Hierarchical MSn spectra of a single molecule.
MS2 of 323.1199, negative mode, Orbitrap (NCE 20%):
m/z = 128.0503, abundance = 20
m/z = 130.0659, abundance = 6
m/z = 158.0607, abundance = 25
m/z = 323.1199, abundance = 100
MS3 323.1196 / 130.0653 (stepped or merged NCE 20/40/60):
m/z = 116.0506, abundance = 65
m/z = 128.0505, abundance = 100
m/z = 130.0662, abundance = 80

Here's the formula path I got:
C19H16FN2O2-, minus C10H8FNO2 gives C9H8N-
Q: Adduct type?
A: [M-H]-
Q: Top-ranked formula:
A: C19H17FN2O2
Q: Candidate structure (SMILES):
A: COc1ccc2nccc(C(=O)NCCc3ccc(F)cc3)c2c1
